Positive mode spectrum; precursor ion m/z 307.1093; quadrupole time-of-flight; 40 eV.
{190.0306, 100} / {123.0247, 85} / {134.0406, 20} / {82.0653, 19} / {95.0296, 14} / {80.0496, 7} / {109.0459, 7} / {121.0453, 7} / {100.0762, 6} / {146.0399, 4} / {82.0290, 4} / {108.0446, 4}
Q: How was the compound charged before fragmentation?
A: [M+H]+
Q: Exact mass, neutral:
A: 306.1016
Q: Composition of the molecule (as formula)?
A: C15H15FN2O4
Q: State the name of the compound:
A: (3S,5S)-1-[5-(4-fluorophenyl)-1,2-oxazole-3-carbonyl]-5-(hydroxymethyl)pyrrolidin-3-ol
Q: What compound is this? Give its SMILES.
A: C(=O)(c1cc(-c2ccc(F)cc2)on1)N1CC(O)CC1CO
